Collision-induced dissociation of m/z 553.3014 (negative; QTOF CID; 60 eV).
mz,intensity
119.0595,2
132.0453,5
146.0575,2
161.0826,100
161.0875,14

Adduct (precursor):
[2M-H]-
What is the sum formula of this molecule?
C13H19N5O2
Putative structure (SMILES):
CCCc1cc(N(CCC)CC(=O)O)n2ncnc2n1
